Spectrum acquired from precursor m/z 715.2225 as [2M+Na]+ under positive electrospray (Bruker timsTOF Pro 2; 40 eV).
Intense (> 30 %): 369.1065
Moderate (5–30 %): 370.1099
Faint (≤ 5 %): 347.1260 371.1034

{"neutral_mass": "346.1163", "formula": "C15H20F2N2O3S"}
